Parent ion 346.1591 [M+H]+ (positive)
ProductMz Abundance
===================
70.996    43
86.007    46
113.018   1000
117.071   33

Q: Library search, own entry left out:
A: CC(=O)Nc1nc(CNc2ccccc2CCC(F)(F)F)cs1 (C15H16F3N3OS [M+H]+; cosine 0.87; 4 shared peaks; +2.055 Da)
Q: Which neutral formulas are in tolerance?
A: C18H23N3O2S (+2.1 ppm), C15H22ClF2N5 (-3.9 ppm), C15H21F2N3O4 (+5.2 ppm), C14H29ClFNO3S (-6.5 ppm); 59 CHNOPSFCl formulas within 10 ppm
Q: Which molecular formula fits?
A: C18H23N3O2S
Q: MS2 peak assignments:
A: 117.071 C9H9+, 113.018 C4H5N2S+, 86.007 C3H4NS+
Q: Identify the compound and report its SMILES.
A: COCc1csc(NC(=O)NCC2CCc3ccccc3CC2)n1
Q: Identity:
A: 3-[4-(methoxymethyl)-1,3-thiazol-2-yl]-1-({6,7,8,9-tetrahydro-5H-benzo[7]annulen-7-yl}methyl)urea
Q: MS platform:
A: Bruker timsTOF Pro 2
Q: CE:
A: 40 eV
Q: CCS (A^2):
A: 184.4
